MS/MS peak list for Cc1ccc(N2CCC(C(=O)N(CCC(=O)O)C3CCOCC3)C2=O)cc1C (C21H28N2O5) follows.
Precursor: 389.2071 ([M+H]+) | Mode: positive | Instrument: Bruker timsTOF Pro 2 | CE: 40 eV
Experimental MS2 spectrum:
TALL (above 30% of base peak): 188.108 [C12H14NO+]	215.118 [C13H15N2O+]	216.103 [C13H14NO2+]
MEDIUM (5-30%): 146.061 [C9H8NO+]	233.129 [C13H17N2O2+]	245.129 [C14H17N2O2+]
SHORT (below 5%): 234.113 [C13H16NO3+]	287.139 [C16H19N2O3+]
